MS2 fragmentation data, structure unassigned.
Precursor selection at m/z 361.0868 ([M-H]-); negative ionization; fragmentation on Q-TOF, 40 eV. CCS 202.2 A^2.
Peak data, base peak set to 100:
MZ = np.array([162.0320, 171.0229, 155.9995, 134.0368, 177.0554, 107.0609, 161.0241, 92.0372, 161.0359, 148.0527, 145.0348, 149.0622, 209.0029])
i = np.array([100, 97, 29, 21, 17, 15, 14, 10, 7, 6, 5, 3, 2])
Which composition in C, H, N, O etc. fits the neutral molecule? C17H18N2O5S. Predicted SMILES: COc1ccc2c(c1)CC(C(=O)Nc1cc(S(C)(=O)=O)ccn1)CO2.
